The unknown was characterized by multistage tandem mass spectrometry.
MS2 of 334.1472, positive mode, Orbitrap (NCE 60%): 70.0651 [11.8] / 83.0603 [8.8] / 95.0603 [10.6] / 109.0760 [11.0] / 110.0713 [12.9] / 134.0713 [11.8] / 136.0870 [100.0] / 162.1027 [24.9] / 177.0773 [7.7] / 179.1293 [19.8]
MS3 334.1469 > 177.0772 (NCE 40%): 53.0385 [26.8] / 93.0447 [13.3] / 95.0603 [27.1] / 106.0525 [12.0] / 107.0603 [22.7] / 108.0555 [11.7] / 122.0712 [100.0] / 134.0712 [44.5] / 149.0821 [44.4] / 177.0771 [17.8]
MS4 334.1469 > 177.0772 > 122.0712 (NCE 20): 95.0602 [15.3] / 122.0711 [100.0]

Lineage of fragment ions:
C16H18F2N5O+ -(C8H9F2N)-> C8H9N4O+ -(C2HNO)-> C6H8N3+
- Adduct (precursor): [M+H]+
- Which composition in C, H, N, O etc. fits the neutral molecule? C16H17F2N5O
- Resolved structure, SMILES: c1cc(N2CCN(C(=O)Nc3cc(F)cc(F)c3)CC2)nnc1C
